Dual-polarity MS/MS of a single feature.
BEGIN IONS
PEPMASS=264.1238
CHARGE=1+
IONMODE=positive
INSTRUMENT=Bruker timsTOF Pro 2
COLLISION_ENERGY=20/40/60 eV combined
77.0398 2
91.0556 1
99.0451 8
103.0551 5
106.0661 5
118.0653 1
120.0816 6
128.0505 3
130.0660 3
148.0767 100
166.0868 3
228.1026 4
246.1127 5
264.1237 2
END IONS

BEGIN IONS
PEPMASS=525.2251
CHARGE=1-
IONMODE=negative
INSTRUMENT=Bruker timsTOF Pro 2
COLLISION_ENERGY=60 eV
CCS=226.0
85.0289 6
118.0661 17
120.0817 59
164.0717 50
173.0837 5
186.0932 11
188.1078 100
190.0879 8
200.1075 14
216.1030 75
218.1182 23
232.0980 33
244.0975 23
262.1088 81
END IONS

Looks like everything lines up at 263.1165 from 264.1238 as [M+H]+, 263.1162 from 525.2251 as [2M-H]- neutral.
Formula: C14H17NO4. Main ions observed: from the [M+H]+ precursor, 246.1127 C14H16NO3+, 148.0767 C9H10NO+, 120.0816 C8H10N+, 106.0661 C7H8N+, 99.0451 C5H7O2+. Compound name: 3-[3-(oxolane-3-amido)phenyl]propanoic acid. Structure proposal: O=C(O)CCc1cccc(NC(=O)C2CCOC2)c1.
